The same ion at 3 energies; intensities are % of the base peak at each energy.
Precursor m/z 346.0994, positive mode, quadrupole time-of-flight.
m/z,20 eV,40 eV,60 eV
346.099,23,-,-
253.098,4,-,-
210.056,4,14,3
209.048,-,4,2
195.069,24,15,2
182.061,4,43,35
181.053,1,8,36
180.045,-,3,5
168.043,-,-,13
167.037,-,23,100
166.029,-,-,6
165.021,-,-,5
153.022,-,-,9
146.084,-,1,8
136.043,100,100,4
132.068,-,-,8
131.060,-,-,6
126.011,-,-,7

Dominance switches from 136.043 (C4H10NO2S+) to 167.037 (C8H8ClN2+) across the collision energy range.
Question: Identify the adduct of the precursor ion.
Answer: [M+H]+
Question: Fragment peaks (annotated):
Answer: 195.069 C10H12ClN2+; 181.053 C9H10ClN2+; 167.037 C8H8ClN2+; 136.043 C4H10NO2S+
Question: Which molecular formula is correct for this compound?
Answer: C14H20ClN3O3S
Question: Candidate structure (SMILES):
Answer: CCS(=O)(=O)N(C)CC(=O)N1CCN(C)c2ccc(Cl)cc21
